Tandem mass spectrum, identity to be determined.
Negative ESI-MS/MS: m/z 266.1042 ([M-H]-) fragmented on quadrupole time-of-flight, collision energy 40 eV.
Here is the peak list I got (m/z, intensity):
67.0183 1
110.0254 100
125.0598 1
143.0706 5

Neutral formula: C13H17NO5
Tentative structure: c1occc1C(=O)NCC(C(=O)O)C1CCOCC1
